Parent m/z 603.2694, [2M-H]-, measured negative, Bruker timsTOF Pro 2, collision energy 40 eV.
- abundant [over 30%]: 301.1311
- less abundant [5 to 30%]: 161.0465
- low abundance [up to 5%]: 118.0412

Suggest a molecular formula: C15H18N4O3. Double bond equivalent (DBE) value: 9. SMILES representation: CC1(NC(=O)c2ccc3[nH]nnc3c2)CCCCC1C(=O)O.
